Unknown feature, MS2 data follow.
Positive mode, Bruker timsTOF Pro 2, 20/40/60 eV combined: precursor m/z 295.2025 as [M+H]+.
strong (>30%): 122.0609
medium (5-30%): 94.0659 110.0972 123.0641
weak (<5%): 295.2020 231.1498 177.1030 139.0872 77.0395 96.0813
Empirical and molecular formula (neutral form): C16H26N2O3
Output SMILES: CCOC1CC(O)(CNC(=O)c2ccc(C)n2C)C1(C)C
